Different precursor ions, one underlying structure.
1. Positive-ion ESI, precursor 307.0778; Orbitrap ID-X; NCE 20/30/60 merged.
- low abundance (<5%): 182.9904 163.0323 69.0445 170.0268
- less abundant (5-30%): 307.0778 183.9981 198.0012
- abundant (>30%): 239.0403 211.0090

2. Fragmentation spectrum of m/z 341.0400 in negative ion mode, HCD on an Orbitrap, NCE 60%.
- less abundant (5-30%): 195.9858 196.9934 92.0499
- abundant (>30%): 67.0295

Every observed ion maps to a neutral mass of 306.0705 from 307.0778 as [M+H]+; 306.0706 from 341.0400 as [M+Cl]-.
{"formula": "C14H15ClN4S", "fragments": "from the [M+H]+ precursor, 239.0403 C11H12ClN2S+, 211.0090 C9H8ClN2S+, 198.0012 C8H7ClN2S+, 183.9981 C8H7ClNS+", "smiles": "Cc1cc(Cl)cc2sc(NCCCn3ccnc3)nc12"}
